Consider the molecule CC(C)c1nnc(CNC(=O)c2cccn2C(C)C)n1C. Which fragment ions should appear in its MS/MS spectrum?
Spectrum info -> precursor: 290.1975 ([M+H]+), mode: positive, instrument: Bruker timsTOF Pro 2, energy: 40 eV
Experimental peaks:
{"peak_mz": [94.029, 136.076, 138.103, 181.109, 66.034, 126.103, 96.045], "intensity": [999, 575, 108, 63, 33, 23, 21]}
Collision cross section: 176.4
